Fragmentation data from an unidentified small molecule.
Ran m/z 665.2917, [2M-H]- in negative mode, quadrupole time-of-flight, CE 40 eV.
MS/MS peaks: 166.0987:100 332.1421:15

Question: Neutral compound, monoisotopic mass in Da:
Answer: 333.1489
Question: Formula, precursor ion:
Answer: C34H39F2N6O6-
Question: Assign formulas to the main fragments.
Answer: 332.1421 C17H19FN3O3-, 166.0987 C8H12N3O-
Question: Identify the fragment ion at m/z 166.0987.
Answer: C8H12N3O-
Question: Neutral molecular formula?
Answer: C17H20FN3O3
Question: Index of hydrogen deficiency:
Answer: 9
Question: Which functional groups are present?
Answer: carboxylic acid; amide; benzene ring; pyrazole; aryl fluoride
Question: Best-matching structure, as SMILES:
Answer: Cc1nn(C(C)C)cc1C(=O)NCC(C(=O)O)c1ccc(F)cc1
